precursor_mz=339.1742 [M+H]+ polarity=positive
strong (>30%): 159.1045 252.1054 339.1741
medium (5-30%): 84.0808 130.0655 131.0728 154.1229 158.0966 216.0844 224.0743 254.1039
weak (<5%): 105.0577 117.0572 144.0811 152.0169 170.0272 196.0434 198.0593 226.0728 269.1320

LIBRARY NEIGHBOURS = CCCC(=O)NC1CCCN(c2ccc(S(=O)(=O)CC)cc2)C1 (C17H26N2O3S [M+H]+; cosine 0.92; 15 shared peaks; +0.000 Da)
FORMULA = C17H26N2O3S
DIAGNOSTIC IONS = 84.0808 = tetrahydropyridinium (piperidine type)
SMILES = CCS(=O)(=O)c1ccc(N2CCCC(NC(=O)C(C)C)C2)cc1
INSTRUMENT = Bruker timsTOF Pro 2
COLLISION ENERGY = stepped 20/40/60 eV
CCS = 187.4
